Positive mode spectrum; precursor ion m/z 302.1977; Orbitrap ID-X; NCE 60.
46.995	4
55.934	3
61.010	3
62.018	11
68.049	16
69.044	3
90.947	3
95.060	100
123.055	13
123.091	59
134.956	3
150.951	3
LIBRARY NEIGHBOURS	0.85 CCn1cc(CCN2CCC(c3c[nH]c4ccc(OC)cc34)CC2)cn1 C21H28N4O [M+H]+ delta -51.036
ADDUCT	[M+H]+
FORMULA	C16H23N5O
FRAGMENTS	123.091 C7H11N2+; 123.055 C6H7N2O+; 95.060 C5H7N2+; 68.049 C4H6N+
SMILES	CCOc1ncnc2c1CN(CCc1cnn(CC)c1)CC2
